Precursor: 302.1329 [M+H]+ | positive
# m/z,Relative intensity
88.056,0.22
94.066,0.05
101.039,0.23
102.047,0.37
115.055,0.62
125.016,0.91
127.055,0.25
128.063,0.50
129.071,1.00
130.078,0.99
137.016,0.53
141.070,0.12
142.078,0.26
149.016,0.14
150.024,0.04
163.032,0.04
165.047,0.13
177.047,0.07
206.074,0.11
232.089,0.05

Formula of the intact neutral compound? C15H21ClFNO2. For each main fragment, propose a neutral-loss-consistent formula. 142.078 C8H11FO+, 130.078 C10H10+, 129.071 C7H10FO+, 128.063 C7H9FO+, 102.047 C8H6+. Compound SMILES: COCC(O)CN1CCC(F)(c2cccc(Cl)c2)CC1. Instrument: Bruker timsTOF Pro 2. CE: 60 eV. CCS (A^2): 170.4.
